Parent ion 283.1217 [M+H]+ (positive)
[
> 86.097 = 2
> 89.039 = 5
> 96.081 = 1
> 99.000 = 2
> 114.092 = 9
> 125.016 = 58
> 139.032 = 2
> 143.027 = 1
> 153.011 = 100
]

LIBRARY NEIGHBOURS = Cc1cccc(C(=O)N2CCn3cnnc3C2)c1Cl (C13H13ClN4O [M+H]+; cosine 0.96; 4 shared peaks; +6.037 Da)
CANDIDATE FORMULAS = C11H20ClFN2O3 (-0.8 ppm), C14H19ClN2O2 (+3.3 ppm), C9H20Cl2N6 (+6.3 ppm), C17H15FN2O (-8.6 ppm); 27 CHNOPSFCl formulas within 10 ppm
FORMULA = C14H19ClN2O2
PRECURSOR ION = C14H20ClN2O2+
FRAGMENTS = 153.011 C8H6ClO+; 125.016 C7H6Cl+; 114.092 C6H12NO+
DIAGNOSTIC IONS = 125.016 = chlorobenzyl
SMILES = Cc1ccc(C(=O)NCC2CN(C)CCO2)cc1Cl
NAME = 3-chloro-4-methyl-N-[(4-methylmorpholin-2-yl)methyl]benzamide
INSTRUMENT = Bruker timsTOF Pro 2
COLLISION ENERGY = 40 eV
CCS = 174.3
